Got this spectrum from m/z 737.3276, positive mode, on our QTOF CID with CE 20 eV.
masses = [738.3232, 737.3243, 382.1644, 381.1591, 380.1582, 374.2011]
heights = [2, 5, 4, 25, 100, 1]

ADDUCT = [2M+Na]+
NEUTRAL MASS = 357.1689
FORMULA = C19H23N3O4
